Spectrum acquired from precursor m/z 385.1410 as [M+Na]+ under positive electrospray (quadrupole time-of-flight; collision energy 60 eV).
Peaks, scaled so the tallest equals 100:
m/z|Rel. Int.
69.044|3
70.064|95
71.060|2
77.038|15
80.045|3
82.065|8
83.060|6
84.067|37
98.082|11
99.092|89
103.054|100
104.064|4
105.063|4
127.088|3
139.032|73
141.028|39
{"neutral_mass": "362.1510", "fragments": "139.032 C8H8Cl+, 103.054 C8H7+, 99.092 C5H11N2+, 84.067 C4H8N2+, 83.060 C4H7N2+, 82.065 C5H8N+, 77.038 C6H5+, 70.064 C4H8N+", "formula": "C18H23ClN4O2", "groups": "tertiary amine; urea; benzene ring; piperazine; aryl chloride", "smiles": "CC(NC(=O)N1CCN(Cc2cc(C)on2)CC1)c1cccc(Cl)c1"}
